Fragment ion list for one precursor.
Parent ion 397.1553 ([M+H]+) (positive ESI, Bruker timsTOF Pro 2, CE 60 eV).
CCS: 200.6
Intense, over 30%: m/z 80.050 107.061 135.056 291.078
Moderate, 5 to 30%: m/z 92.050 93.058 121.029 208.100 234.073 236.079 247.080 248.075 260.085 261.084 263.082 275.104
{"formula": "C25H20N2O3", "smiles": "CCc1ccc(C2c3c(oc4ccccc4c3=O)C(=O)N2Cc2ccncc2)cc1"}
